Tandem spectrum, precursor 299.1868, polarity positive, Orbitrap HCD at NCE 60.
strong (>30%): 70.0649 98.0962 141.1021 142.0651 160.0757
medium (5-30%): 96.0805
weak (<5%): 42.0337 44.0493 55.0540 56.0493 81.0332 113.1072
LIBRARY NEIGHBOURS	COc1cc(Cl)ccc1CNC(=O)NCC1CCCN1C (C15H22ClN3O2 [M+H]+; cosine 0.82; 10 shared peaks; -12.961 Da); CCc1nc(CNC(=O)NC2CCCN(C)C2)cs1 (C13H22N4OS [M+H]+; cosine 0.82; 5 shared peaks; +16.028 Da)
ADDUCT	[M+H]+
NEUTRAL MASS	298.1794
FORMULA	C17H22N4O
SMILES	CN1CCCC1CNC(=O)NCc1cccc2cccnc12
